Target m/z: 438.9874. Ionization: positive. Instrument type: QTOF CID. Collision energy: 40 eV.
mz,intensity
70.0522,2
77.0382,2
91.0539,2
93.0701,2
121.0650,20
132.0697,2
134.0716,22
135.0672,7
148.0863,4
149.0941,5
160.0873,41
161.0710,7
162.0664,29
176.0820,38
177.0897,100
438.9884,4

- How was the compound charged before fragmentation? [M+H]+
- Which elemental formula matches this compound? C16H12BrFN4O3S
- Characteristic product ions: 77.0382 = phenyl
- What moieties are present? nitrile, sulfonamide, benzene ring, furan, pyrazole, aryl fluoride, aryl bromide
- Give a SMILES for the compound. [nH]1nc(-c2ccc(C)o2)c(C)c1NS(=O)(=O)c1cc(Br)c(C#N)cc1F
- Annotated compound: 5-bromo-4-cyano-2-fluoro-N-[4-methyl-3-(5-methylfuran-2-yl)-1H-pyrazol-5-yl]benzene-1-sulfonamide
